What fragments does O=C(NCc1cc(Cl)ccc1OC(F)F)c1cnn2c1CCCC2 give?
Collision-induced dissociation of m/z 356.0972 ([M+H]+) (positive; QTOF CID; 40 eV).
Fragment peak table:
mz,intensity
149.072,999
143.007,487
123.092,379
191.008,294
356.098,117
125.016,115
121.077,115
81.046,113
141.011,112
168.022,78
153.083,61
121.040,38
82.066,29
176.083,24
94.066,21
CCS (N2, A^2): 184.1
